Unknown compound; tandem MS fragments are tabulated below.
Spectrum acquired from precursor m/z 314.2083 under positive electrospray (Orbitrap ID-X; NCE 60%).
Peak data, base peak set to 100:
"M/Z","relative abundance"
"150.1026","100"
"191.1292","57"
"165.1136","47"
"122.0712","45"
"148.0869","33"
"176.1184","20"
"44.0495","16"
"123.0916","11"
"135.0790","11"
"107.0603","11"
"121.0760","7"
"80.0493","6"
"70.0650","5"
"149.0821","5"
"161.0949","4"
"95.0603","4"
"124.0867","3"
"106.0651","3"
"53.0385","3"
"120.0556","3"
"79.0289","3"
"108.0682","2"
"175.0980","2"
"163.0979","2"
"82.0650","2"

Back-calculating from [M+H]+, 314.2083 - 1.0073 yields a neutral mass of 313.2010 Da.
Exam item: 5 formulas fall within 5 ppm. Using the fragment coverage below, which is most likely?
C16H23N7 -1.5 ppm, 100%
C18H26F3N -2.3 ppm, 8%
C15H27N3O4 +2.8 ppm, 57%
Under C16H23N7, m/z 191.1292 reads as C10H15N4+; under C15H27N3O4 it has no valid formula.
Scoring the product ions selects C16H23N7 (mass error -1.5 ppm, RDBE 9).
Here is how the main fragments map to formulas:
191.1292 C10H15N4+, loss of C6H9N3
176.1184 C10H14N3+, loss of C6H10N4
165.1136 C8H13N4+, loss of C8H11N3
150.1026 C8H12N3+, loss of C8H12N4
148.0869 C8H10N3+, loss of C8H14N4
122.0712 C6H8N3+, loss of C10H16N4
44.0495 C2H6N+, loss of C14H18N6
Likely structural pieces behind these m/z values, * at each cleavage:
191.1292 *N1CCN(c2cc(CC)ncn2)CC1
176.1184 *CCN(CC*)c1cc(CC)ncn1
122.0712 *c1ccc(N(C)C)nn1
Note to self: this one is CCc1cc(N2CCN(c3ccc(N(C)C)nn3)CC2)ncn1, C16H23N7.
